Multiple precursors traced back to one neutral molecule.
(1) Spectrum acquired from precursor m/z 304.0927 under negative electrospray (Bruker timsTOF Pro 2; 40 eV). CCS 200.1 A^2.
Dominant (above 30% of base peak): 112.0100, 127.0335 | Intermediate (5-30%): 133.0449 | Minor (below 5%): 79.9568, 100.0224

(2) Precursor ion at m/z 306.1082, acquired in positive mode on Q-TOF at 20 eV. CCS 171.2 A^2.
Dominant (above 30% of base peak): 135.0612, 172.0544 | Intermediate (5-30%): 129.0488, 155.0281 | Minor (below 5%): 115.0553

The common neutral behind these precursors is 305.1000 from 304.0927 as [M-H]-; 305.1009 from 306.1082 as [M+H]+.
formula	C15H16FN3OS
fragments	from the [M+H]+ precursor, 172.0544 C6H10N3OS+, 155.0281 C6H7N2OS+, 135.0612 C9H8F+
smiles	c1c(F)ccc2c1CCC2NC(=O)Nc1nc(C)c(C)s1
